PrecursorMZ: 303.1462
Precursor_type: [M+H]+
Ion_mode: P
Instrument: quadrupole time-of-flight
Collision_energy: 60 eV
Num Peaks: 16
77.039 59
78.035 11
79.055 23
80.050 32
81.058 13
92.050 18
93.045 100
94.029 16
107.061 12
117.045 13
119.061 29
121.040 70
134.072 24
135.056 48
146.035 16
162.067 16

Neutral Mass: 302.1379
Formula: C15H18N4O3
Rdbe: 9
Groups: alcohol, urea, piperidine, pyrrolidine, furan, pyrazole
Smiles: Cn1cc(NC(=O)N2CC3C(CO)C3C2)c(-c2ccco2)n1
